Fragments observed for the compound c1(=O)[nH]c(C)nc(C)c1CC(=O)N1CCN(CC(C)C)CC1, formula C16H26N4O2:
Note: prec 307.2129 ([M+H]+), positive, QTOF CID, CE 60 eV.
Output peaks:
68.050 3
80.050 6
87.092 5
94.066 3
96.045 20
100.112 2
109.076 3
137.072 100
143.155 3
Ion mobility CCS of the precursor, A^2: 170.6
